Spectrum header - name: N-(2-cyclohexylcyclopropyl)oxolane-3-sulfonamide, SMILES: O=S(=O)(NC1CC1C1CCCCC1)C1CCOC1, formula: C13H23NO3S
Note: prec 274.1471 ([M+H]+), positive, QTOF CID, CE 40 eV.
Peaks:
S, over 30% | 81.070 [C6H9+] 96.082 [C6H10N+]
M, 5 to 30% | 67.056 [C5H7+] 69.034 [C4H5O+] 77.039 [C6H5+] 79.055 [C6H7+] 93.069 [C7H9+] 107.086 [C8H11+] 140.143 [C9H18N+]
W, up to 5% | 71.049 [C4H7O+] 96.011 [CH6NO2S+] 97.101 [C7H13+] 124.113 [C8H14N+] 139.135 [C9H17N+]
